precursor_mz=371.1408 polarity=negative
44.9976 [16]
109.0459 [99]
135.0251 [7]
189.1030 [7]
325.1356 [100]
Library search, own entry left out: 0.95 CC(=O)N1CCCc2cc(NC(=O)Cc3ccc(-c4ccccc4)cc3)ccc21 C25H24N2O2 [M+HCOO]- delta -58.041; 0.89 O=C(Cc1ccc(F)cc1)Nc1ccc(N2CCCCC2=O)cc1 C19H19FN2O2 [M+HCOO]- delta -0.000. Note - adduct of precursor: [M+HCOO]-. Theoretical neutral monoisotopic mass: 326.1431. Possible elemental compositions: C9H17F3N8O2 (-0.2 ppm), C19H19FN2O2 (-1.4 ppm), C11H21ClF2N6O (-2.3 ppm), C12H16F2N8O (+3.3 ppm), C12H24F2N4S2 (+4.8 ppm); 24 CHNOPSFCl formulas within 5 ppm. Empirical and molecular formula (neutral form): C19H19FN2O2. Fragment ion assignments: 325.1356 C19H18FN2O2-, 189.1030 C11H13N2O-, 135.0251 C8H4FO-, 109.0459 C7H6F-. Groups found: amide, lactam, benzene ring, aryl fluoride. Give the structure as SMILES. Cc1ccc(NC(=O)Cc2ccc(F)cc2)cc1N1CCCC1=O. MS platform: Orbitrap ID-X, MSn scans merged into one pseudo-MS2. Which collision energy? stepped or merged NCE 15/20/40/60.
